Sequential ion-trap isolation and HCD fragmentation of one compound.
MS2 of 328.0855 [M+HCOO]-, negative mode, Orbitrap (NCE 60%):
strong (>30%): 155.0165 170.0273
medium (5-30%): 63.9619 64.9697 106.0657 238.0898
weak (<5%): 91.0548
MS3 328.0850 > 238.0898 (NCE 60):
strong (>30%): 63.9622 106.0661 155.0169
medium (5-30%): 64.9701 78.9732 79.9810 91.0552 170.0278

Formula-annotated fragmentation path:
C14H18NO6S- -(C2H2O4)-> C12H16NO2S-
formula: C13H17NO4S
smiles: Cc1ccc(S(=O)(=O)N2CCCC(C(=O)O)C2)cc1
